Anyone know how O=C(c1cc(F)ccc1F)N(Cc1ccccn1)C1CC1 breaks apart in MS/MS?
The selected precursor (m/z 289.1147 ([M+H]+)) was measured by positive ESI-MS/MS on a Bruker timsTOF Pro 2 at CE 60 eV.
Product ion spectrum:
63.0232:3[C5H3+] 92.0503:3 93.0141:2 113.0205:100[C6H3F2+] 141.0155:34[C7H3F2O+] 141.0273:6
CCS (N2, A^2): 160.3
